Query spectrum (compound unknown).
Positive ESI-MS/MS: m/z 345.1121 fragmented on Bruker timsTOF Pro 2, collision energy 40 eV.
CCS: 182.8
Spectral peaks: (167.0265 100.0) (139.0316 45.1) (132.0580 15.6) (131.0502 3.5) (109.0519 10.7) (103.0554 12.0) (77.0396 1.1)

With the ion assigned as [M+H]+, the free molecule has mass 345.1121 - 1.0073 = 344.1048.
Taking C17H17ClN4O2 from the 90 candidates at 10 ppm (+2.4 ppm error, RDBE 11).
The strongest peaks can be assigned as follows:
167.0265 C9H8ClO+, loss of C8H10N4O
139.0316 C8H8Cl+, loss of C9H10N4O2
131.0502 C9H7O+, loss of C8H11ClN4O
103.0554 C8H7+, loss of C9H11ClN4O2
Our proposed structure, CC(C)n1cc(C#N)c(NC(=O)C2CCOc3ccc(Cl)cc32)n1, matches the formula C17H17ClN4O2.
